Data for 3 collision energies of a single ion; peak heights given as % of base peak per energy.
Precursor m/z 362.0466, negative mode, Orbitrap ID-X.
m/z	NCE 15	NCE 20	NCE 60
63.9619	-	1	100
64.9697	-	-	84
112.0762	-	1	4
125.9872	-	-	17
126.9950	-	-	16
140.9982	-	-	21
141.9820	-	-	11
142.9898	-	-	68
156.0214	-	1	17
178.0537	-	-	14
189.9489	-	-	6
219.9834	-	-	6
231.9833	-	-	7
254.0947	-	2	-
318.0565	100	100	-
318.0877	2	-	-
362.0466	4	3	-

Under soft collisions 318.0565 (C13H17ClNO4S-) leads; under hard collisions 63.9619 (O2S-) leads.
ADDUCT: [M-H]-
FORMULA: C14H18ClNO6S
SMILES: COc1cc(S(=O)(=O)NC(C)C2CCOC2)c(Cl)cc1C(=O)O
